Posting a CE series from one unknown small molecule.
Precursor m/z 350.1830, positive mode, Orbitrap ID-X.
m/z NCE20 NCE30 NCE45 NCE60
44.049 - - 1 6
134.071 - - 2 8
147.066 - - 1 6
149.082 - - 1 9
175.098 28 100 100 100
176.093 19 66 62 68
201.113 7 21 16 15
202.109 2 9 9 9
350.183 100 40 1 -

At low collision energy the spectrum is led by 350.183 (C17H20N9+); at high energy, 175.098 (C9H11N4+) takes over.
ADDUCT: [M+H]+
FRAGMENTS: 201.113 C11H13N4+; 176.093 C8H10N5+; 175.098 C9H11N4+
FORMULA: C17H19N9
SMILES: C1CN(c2ncnc3c2ncn3C)CCN1c1nccn2nc(C)cc12
